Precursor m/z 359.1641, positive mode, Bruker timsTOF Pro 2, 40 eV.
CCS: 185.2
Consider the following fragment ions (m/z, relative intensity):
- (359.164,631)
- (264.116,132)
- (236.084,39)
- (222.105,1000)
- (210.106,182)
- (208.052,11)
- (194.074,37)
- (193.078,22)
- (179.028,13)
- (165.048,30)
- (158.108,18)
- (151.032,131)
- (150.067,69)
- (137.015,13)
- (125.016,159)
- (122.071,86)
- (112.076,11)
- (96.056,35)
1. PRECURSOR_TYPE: [M+H]+
2. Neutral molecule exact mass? 358.1560
3. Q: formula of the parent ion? C19H24ClN4O+
4. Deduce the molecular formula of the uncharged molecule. C19H23ClN4O
5. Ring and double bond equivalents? 10
6. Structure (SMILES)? CC1(c2ccc(Cl)cc2)CCN(C(=O)C2CCc3nncn3C2)CC1
7. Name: 4-(4-chlorophenyl)-4-methyl-1-{5H,6H,7H,8H-[1,2,4]triazolo[4,3-a]pyridine-6-carbonyl}piperidine
